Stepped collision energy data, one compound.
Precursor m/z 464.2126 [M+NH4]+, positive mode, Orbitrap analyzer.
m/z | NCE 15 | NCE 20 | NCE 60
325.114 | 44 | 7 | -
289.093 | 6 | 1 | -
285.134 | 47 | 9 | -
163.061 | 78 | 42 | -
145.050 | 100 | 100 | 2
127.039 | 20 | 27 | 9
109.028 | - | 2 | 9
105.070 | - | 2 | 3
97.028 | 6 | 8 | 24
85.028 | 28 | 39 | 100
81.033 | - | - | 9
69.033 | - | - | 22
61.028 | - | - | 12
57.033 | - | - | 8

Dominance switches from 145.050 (C6H9O4+) to 85.028 (C4H5O2+) across the collision energy range.
- Fragmentation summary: 325.114 C12H21O10+; 285.134 C14H21O6+; 163.061 C6H11O5+; 145.050 C6H9O4+; 127.039 C6H7O3+; 97.028 C5H5O2+; 85.028 C4H5O2+; 69.033 C4H5O+
- Anyone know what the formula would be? C20H30O11
- Class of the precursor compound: Carbohydrates and carbohydrate conjugates
- Candidate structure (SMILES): OCC1OC(OC2C(OCCc3ccccc3)OC(CO)C(O)C2O)C(O)C(O)C1O
- What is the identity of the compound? Phenethyl sophoroside
